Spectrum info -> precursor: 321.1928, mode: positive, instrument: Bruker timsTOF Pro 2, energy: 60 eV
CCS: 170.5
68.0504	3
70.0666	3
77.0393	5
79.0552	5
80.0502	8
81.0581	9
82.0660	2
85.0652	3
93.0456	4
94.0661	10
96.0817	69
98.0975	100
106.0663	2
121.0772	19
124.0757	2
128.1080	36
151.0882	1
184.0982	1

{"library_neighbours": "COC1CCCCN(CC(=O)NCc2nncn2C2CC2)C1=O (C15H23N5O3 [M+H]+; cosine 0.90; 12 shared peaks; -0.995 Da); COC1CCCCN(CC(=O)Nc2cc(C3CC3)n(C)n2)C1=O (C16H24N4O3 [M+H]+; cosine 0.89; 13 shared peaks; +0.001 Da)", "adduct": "[M+H]+", "candidate_formulas": "C16H24N4O3 (+2.1 ppm), C10H25N8O2P (+5.4 ppm), C16H27ClF2N2 (+7.6 ppm); 19 CHNOPSFCl formulas within 10 ppm", "formula": "C16H24N4O3", "fragments": "128.1080 C7H14NO+, 121.0772 C7H9N2+, 98.0975 C6H12N+, 96.0817 C6H10N+, 94.0661 C6H8N+", "smiles": "COC1CCCCN(CC(=O)NCCc2nccnc2C)C1=O"}
